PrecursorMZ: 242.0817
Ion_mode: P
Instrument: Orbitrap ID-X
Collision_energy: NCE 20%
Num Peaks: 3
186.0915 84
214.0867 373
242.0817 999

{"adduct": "[M+H]+", "formula": "C14H11NO3", "precursor_ion": "C14H12NO3+", "fragments": "214.0867 C13H12NO2+, 186.0915 C12H12NO+", "smiles": "CC1(C)C(=O)NC2=C1C(=O)C(=O)c1ccccc12"}
